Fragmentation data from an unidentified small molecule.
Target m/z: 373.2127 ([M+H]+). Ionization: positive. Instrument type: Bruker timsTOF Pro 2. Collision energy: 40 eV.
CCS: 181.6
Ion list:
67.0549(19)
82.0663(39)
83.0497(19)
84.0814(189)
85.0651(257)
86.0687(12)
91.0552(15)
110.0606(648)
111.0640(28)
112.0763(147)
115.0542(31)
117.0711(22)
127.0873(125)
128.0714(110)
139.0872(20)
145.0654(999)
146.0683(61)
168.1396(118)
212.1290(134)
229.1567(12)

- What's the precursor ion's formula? C21H29N2O4+
- Annotation, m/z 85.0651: C5H9O+
- Formula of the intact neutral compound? C21H28N2O4
- Substructures: urea; benzene ring; piperidine; furan
- 2D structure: Cc1oc2ccccc2c1CNC(=O)N1CCC(OCC2CCCO2)CC1
